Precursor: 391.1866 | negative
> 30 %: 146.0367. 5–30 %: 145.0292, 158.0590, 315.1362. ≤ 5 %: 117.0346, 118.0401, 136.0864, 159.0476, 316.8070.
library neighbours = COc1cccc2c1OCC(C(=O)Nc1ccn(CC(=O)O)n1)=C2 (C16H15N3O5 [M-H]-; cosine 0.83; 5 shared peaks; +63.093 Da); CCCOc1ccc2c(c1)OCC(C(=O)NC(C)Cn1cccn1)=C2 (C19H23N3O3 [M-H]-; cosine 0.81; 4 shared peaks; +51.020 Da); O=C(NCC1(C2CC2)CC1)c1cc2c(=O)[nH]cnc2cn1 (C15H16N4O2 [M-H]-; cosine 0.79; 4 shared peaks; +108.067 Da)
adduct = [M+HCOO]-
formula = C19H26N2O4
smiles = CCOc1ccc2c(c1)C=C(C(=O)NCC(C)N1CCOCC1)CO2
instrument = Bruker timsTOF Pro 2
collision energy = 60 eV
ccs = 199.6
